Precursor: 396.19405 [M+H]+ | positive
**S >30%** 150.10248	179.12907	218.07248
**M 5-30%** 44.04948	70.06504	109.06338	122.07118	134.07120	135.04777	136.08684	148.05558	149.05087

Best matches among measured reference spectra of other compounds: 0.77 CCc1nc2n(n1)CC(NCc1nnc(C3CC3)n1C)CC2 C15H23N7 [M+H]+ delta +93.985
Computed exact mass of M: 395.1870
What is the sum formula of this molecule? C20H22FN7O
Determine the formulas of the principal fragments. 218.07248 C11H9FN3O+; 179.12907 C9H15N4+; 150.10248 C8H12N3+
Give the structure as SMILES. Cc1cc(NC(=O)N2CCCC(c3ccnc(N)n3)C2)nn1-c1cccc(F)c1
Instrument: Orbitrap ID-X, MSn scans merged into one pseudo-MS2
CE: stepped or merged NCE 15/20/30/40/60
